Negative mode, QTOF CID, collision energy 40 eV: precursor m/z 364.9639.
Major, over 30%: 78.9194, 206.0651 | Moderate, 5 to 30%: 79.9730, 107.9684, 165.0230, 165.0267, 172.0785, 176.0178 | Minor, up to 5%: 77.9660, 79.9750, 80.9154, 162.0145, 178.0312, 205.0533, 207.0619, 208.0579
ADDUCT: [M-H]-
FORMULA: C11H15BrN2O3S2
PRECURSOR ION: C11H14BrN2O3S2-
DIAGNOSTIC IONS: 78.9194 = bromide
GROUPS: amide; sulfonamide; thiophene; aryl bromide
SMILES: c1c(C(=O)N(CC)CC(=C)C)sc(Br)c1S(N)(=O)=O
